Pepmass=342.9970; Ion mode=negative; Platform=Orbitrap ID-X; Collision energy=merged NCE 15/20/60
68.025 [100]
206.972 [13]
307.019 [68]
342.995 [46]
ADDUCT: [M+Cl]-
FORMULA: C12H13BrN4O
PRECURSOR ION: C12H13BrClN4O-
FRAGMENTS: 307.019 C12H12BrN4O-, 68.025 C2H2N3-
NEUTRAL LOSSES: ClH (hydrogen chloride) to 307.019
SMILES: CC(CNC(=O)c1cccc(Br)c1)n1cncn1
